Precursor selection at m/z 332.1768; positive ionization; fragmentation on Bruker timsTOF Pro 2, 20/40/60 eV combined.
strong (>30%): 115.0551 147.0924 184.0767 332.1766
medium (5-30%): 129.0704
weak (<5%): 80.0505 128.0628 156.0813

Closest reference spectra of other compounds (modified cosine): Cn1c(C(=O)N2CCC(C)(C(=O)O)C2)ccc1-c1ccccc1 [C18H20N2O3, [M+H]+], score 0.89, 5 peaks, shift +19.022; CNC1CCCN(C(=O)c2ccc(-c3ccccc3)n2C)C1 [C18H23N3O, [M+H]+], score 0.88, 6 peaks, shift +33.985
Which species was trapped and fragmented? [M+H]+
Deduce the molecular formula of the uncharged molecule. C21H21N3O
Fragment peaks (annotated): 184.0767 C12H10NO+; 147.0924 C9H11N2+; 115.0551 C9H7+
Resolved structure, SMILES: Cn1c(C(=O)N2CCCC2c2ccncc2)ccc1-c1ccccc1
